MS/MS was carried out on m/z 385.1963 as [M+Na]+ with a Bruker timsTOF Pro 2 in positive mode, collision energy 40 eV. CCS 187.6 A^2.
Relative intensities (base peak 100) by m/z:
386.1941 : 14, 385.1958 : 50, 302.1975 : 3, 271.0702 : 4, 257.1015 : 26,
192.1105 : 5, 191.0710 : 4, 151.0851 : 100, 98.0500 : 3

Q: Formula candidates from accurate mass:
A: C17H26N6O3 (+1.2 ppm), C12H29F3N6OS (-1.3 ppm), C17H31FN2O3S (+8.7 ppm), C13H30N8S2 (+9.9 ppm); 39 CHNOPSFCl formulas within 10 ppm
Q: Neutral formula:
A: C17H26N6O3
Q: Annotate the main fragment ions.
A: 257.1015 C11H14N4NaO2+, 192.1105 C8H15N3NaO+, 151.0851 C6H12N2NaO+
Q: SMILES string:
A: CN1CCC(N(C)C(=O)NC2CCCN(c3nccn(C)c3=O)C2)C1=O
